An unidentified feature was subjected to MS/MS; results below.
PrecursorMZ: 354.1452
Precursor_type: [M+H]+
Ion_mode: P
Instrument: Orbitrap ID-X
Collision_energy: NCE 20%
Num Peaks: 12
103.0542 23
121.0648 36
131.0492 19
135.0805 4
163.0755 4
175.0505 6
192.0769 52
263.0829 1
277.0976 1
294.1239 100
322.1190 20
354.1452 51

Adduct [M+H]+ -> M = 354.1452 - 1.0073 = 353.1379 Da
5 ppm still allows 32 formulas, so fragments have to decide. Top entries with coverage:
C12H19N9O2S -0.9 ppm, 100%
C19H19N3O4 +1.0 ppm, 100%
C14H20ClN7O2 +3.5 ppm, 100%
C13H20N7O3P +4.0 ppm, 92%
Parsimony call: C19H19N3O4 (+1.0 ppm, RDBE 12) beats C12H19N9O2S, which covers the fragments equally but needs more heteroatom kinds.
Diagnostic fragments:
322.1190 C18H16N3O3+, loss of methanol (CH4O)
294.1239 C17H16N3O2+, loss of C2H4O2
192.0769 C9H10N3O2+, loss of C10H10O2
121.0648 C8H9O+, loss of C11H11N3O3
103.0542 C8H7+, loss of C11H13N3O4
Substructures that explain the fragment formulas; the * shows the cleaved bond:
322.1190 *C(=O)C(Cc1ccccc1)NC(=O)c1cc(C)nc2onc(C)c12
294.1239 *C(Cc1ccccc1)NC(=O)c1cc(C)nc2onc(C)c12
192.0769 *NC(=O)c1cc(C)nc2onc(C)c12
103.0542 *C(*)Cc1ccccc1
Conclusion: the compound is COC(=O)C(Cc1ccccc1)NC(=O)c1cc(C)nc2onc(C)c12, formula C19H19N3O4.
